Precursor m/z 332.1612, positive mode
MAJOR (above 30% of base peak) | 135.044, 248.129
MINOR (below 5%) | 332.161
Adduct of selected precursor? [M+H]+. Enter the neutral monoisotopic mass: 331.1532. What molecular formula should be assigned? C17H21N3O4. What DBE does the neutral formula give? 9. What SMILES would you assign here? Cc1noc(C(NCc2cccc3c2OCO3)C2CCOCC2)n1. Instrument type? Bruker timsTOF Pro 2. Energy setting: 20 eV. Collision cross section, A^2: 173.8.
